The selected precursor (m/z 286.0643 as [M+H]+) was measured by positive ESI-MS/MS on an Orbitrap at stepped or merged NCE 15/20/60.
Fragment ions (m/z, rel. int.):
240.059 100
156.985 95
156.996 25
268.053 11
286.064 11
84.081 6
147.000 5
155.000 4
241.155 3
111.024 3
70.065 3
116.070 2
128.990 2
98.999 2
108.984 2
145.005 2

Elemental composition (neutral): C13H13ClFNO3
Annotation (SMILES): O=C(NC1(C(=O)O)CCCC1)c1cccc(F)c1Cl
